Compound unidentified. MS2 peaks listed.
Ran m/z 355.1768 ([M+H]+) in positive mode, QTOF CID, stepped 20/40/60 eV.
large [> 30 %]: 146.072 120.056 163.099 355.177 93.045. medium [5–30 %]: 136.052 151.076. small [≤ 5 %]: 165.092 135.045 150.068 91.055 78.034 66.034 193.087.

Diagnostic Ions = 91.055 = benzyl/tropylium
Formula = C19H22N4O3
Rdbe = 11
Smiles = COc1cccc(CCC(=O)NC(C)c2nnc3ccccn23)c1OC
